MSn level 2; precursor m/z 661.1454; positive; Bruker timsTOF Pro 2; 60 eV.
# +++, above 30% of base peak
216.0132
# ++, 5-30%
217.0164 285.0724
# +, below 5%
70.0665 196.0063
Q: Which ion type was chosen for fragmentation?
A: [2M+H]+
Q: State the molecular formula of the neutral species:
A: C13H15FN2O5S
Q: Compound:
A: 1-[4-fluoro-3-(methylsulfamoyl)benzoyl]pyrrolidine-2-carboxylic acid
Q: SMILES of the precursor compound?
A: CNS(=O)(=O)c1cc(C(=O)N2CCCC2C(=O)O)ccc1F
